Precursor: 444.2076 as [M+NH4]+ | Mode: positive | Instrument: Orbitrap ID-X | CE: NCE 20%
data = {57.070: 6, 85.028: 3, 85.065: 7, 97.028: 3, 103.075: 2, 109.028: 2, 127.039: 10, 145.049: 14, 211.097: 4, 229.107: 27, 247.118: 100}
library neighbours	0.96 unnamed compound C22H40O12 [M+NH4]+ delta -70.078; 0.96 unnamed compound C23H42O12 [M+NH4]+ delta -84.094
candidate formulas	C24H27ClF4 (+0.1 ppm), C17H30O12 (+0.1 ppm), C14H28ClFN8O2S (+2.2 ppm), C21H28ClF5O (-2.6 ppm); 81 CHNOPSFCl formulas within 5 ppm
formula	C17H30O12
fragments	247.118 C11H19O6+, 229.107 C11H17O5+, 145.049 C6H9O4+
